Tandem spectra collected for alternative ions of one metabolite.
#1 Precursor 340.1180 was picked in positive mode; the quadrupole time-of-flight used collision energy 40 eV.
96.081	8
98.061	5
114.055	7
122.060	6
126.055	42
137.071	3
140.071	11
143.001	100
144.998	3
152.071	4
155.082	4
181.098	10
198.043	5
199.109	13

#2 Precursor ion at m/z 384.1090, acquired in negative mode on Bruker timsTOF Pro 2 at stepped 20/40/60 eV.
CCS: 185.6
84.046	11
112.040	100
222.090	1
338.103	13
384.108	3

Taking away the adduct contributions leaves 339.1107 from 340.1180 as [M+H]+, 339.1108 from 384.1090 as [M+HCOO]-.
Formula: C14H18ClN5O3
Fragments: from the [M+H]+ precursor, 181.098 C9H13N2O2+, 143.001 C5H4ClN2O+, 140.071 C7H10NO2+, 126.055 C6H8NO2+, 96.081 C6H10N+
Smiles: CNC(=O)C1CC(=O)N(C2CN(C(=O)c3c(Cl)cnn3C)C2)C1
Name: 1-[1-(4-chloro-1-methyl-1H-pyrazole-5-carbonyl)azetidin-3-yl]-N-methyl-5-oxopyrrolidine-3-carboxamide
